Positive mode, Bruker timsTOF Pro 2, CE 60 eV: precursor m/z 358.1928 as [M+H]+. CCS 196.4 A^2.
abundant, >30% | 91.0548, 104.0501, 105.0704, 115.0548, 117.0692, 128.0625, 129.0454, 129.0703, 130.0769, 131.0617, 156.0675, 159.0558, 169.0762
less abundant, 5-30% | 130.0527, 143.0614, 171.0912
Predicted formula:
C23H23N3O
Can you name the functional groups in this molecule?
amide, benzene ring, pyridine
Q: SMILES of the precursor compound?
Cc1ccccc1C1CC(N(C(=O)c2cnc3cccnc3c2)C2CC2)C1
